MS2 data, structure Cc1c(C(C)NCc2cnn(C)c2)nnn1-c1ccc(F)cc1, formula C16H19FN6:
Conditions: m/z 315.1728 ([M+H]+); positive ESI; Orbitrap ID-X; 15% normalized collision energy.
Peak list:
- INTENSE (over 30%): 176.0871 95.0602 136.0556
- MODERATE (5 to 30%): 204.0934
- FAINT (up to 5%): 315.1732 112.0868 161.0636
